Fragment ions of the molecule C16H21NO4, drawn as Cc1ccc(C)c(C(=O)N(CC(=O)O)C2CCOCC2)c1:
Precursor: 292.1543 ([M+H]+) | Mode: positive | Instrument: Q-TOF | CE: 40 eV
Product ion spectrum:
s [> 30 %] | 105.0703 133.0651
m [5–30 %] | 77.0370 103.0549
w [≤ 5 %] | 79.0534
Collision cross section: 165.3
